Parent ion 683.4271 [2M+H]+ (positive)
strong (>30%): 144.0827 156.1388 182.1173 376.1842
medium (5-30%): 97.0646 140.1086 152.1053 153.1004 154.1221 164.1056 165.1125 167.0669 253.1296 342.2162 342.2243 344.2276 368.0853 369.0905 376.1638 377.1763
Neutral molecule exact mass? 341.2103
Assigned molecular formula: C20H27N3O2
Can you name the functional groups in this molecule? urea; benzene ring; indole; piperidine
Report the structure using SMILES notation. O=C(NCCc1ccc2[nH]ccc2c1)N1CCCC2(CCOCC2)C1
MS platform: Bruker timsTOF Pro 2
Collision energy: 60 eV
Collision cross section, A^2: 261.4
